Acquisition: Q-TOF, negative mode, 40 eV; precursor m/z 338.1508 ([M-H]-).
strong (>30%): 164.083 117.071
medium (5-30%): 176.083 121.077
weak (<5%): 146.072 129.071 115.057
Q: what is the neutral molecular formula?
C19H21N3O3
Predicted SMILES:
O=C(O)C1CN(C(=O)c2n[nH]c3c2CCCC3)CC1c1ccccc1
